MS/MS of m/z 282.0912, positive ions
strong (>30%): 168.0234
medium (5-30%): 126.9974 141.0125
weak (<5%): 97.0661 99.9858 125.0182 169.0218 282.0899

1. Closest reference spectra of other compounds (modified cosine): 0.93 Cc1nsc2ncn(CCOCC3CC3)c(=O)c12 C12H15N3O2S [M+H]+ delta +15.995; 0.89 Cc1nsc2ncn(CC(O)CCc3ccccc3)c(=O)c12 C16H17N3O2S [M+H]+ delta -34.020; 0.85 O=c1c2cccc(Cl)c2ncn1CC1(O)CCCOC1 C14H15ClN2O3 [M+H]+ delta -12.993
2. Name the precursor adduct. [M+H]+
3. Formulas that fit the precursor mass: C12H13ClFN5 (-1.5 ppm), C12H15N3O3S (+1.8 ppm), C9H13F2N3O5 (+5.7 ppm); 32 CHNOPSFCl formulas within 10 ppm
4. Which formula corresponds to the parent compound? C12H15N3O3S
5. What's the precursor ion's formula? C12H16N3O3S+
6. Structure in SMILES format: c1nc2snc(C)c2c(=O)n1CC(O)C1(O)CCC1
7. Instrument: Bruker timsTOF Pro 2
8. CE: 40 eV
9. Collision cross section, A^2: 162.6
